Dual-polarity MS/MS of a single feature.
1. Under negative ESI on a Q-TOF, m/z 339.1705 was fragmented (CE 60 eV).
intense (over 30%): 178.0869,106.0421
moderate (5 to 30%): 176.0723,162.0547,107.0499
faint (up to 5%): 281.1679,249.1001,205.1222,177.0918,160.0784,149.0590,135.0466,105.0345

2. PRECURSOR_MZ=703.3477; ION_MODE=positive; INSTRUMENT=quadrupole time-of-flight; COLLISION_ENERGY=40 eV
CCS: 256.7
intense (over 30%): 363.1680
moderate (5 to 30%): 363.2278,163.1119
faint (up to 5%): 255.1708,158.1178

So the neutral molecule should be 340.1778 from 339.1705 as [M-H]-; 340.1792 from 703.3477 as [2M+Na]+.
Question: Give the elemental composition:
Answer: C20H24N2O3
Question: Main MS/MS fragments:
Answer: from the [2M+Na]+ precursor, 363.1680 C20H24N2NaO3+
Question: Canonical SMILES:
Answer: Cc1ccc(NC(=O)COc2cc(C(=O)N(C)C)ccc2C)cc1C
